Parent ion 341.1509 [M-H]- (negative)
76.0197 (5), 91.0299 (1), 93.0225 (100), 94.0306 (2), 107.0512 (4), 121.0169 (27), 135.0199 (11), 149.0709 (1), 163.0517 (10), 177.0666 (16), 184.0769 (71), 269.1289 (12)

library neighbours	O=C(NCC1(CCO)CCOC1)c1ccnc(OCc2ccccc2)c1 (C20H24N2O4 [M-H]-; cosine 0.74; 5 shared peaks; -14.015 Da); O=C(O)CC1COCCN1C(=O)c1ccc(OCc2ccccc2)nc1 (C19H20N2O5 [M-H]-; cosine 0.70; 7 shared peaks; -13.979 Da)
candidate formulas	C19H22N2O4 (+0.6 ppm), C9H20F2N8O4 (+1.8 ppm), C14H23ClN6O2 (+3.1 ppm), C12H19FN8O3 (+5.1 ppm), C15H26N4OS2 (+9.9 ppm); 58 CHNOPSFCl formulas within 10 ppm
formula	C19H22N2O4
groups	carboxylic acid; amide; benzene ring; pyridine
smiles	c1ccc(COc2ccc(C(=O)N(CCC(=O)O)C(C)C)cn2)cc1
instrument	Bruker timsTOF Pro 2
collision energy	40 eV
ccs	191.0
